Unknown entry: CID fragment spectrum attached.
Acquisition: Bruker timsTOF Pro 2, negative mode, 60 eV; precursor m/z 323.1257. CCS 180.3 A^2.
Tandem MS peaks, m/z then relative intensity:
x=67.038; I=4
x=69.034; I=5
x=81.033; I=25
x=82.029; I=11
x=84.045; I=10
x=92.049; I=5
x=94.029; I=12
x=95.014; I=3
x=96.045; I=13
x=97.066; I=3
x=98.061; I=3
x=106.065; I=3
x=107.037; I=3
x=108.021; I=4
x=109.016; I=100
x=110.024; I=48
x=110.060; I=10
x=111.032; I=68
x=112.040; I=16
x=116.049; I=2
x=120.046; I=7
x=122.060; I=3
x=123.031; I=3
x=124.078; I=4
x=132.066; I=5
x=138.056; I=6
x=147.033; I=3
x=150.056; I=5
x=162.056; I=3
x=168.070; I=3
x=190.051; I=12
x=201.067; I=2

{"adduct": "[M-H]-", "formula": "C15H20N2O6", "smiles": "COCCN(CC(=O)O)C(=O)C1CC(=O)N(Cc2ccco2)C1", "name": "2-(1-{1-[(furan-2-yl)methyl]-5-oxopyrrolidin-3-yl}-N-(2-methoxyethyl)formamido)acetic acid"}
